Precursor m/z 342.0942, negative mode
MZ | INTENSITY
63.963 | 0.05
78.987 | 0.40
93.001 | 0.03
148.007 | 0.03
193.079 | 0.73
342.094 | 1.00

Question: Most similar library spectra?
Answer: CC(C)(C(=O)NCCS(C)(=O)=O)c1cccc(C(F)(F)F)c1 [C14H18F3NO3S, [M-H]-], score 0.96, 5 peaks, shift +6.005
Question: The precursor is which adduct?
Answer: [M-H]-
Question: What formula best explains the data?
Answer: C16H22ClNO3S
Question: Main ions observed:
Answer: 193.079 C12H14Cl-, 78.987 CH3O2S-, 63.963 O2S-
Question: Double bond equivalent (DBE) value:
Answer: 6
Question: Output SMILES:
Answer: CS(=O)(=O)CCNC(=O)C1(c2cccc(Cl)c2)CCCCC1
Question: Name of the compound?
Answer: 1-(3-chlorophenyl)-N-(2-methanesulfonylethyl)cyclohexane-1-carboxamide
Question: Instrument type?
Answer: Bruker timsTOF Pro 2
Question: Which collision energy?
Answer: 20 eV
Question: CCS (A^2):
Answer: 178.7
